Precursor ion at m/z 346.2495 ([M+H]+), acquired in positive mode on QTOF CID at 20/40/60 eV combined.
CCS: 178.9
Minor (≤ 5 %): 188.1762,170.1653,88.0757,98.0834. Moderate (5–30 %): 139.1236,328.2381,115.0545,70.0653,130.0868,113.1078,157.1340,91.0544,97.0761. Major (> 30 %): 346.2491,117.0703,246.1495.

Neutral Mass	345.2416
Fragments	246.1495 C15H20NO2+, 139.1236 C8H15N2+, 117.0703 C9H9+
Formula	C20H31N3O2
Rdbe	7
Smiles	OC(CN1CCN(C)CC1)CN(C)C(=O)CC1CCc2ccccc21
